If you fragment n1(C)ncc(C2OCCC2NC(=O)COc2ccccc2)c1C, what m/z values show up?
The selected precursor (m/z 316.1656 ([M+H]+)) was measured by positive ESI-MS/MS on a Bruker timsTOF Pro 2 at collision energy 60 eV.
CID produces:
{"peaks": [[77.039, 100.0, "C6H5+"], [79.055, 16.4, "C6H7+"], [97.077, 17.0, "C5H9N2+"], [107.050, 10.7, "C7H7O+"], [109.077, 31.3, "C6H9N2+"], [135.056, 12.6, "C7H7N2O+"], [148.087, 6.5, "C8H10N3+"], [152.083, 12.3, "C7H10N3O+"]]}
